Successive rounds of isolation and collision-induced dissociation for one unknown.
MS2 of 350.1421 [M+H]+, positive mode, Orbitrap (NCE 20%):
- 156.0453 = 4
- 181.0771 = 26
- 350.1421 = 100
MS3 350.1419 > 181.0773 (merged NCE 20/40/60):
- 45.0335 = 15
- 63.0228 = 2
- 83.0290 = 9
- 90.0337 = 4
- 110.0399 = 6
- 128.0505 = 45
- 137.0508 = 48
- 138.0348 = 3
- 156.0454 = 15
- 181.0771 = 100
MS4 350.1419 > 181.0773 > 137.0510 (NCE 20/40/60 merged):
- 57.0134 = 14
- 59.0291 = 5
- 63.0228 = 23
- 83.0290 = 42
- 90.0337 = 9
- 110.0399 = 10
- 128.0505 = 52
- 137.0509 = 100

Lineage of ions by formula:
C16H18F2N5O2+ -(C7H8FN3O)-> C9H10FN2O+ -(C2H4O)-> C7H6FN2+
What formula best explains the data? C16H17F2N5O2. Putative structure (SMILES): Cc1cc(C(=O)N2CCN(c3nc(C)c(F)c(=O)[nH]3)CC2)ncc1F.
